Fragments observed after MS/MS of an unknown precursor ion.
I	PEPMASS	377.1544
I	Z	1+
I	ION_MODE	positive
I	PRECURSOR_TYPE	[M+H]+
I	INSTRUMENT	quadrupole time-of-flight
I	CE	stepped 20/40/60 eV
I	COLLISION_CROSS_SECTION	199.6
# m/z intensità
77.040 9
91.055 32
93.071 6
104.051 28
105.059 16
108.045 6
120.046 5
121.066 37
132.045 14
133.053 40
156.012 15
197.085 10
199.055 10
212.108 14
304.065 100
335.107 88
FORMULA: C19H24N2O4S
GROUPS: amide; sulfonamide; benzene ring
SMILES: Cc1cccc(OCC(=O)Nc2ccc(S(=O)(=O)N(C)C(C)C)cc2)c1
